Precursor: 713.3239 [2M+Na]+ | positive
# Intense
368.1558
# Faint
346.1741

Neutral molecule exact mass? 345.1664
Elemental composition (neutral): C16H22F3N3O2
Instrument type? Bruker timsTOF Pro 2
Which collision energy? 20 eV
CCS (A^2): 255.0
